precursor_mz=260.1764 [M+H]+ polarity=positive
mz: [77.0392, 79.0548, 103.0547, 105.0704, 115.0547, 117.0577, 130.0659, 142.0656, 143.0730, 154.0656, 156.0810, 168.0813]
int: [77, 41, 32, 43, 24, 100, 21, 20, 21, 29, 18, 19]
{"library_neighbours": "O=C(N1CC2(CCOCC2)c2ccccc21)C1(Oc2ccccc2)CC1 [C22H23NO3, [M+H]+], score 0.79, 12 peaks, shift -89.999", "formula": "C15H21N3O", "precursor_ion": "C15H22N3O+", "rdbe": "7", "groups": "alcohol; benzene ring", "smiles": "CCC(C)(O)Cc1cn(-c2c(C)cccc2C)nn1", "instrument": "Bruker timsTOF Pro 2", "collision_energy": "60 eV", "ccs": "161.9"}
